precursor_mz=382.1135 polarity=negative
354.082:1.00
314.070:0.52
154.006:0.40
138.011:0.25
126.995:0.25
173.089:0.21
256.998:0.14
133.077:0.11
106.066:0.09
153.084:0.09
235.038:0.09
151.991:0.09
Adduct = [M-H]-
Formula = C18H20ClF2N3O2
Precursor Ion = C18H19ClF2N3O2-
Fragments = 354.082 C16H15ClF2N3O2-, 314.070 C16H13ClN3O2-, 173.089 C8H11F2N2-, 138.011 C5HFN3O-, 126.995 C6H4ClO-
Neutral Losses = C2H4 (ethylene) to 354.082
Smiles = O=C(NC1CCOc2c(Cl)cccc21)c1cnn(CC(C)C)c1C(F)F
Name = N-(8-chloro-3,4-dihydro-2H-1-benzopyran-4-yl)-5-(difluoromethyl)-1-(2-methylpropyl)-1H-pyrazole-4-carboxamide
Instrument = Bruker timsTOF Pro 2
Collision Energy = 40 eV
Ccs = 202.9
